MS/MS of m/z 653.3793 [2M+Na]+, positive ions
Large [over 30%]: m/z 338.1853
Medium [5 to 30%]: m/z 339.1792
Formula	C18H25N3O2
Precursor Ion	C36H50N6NaO4+
Instrument	Bruker timsTOF Pro 2
Collision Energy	40 eV
Ccs	262.8
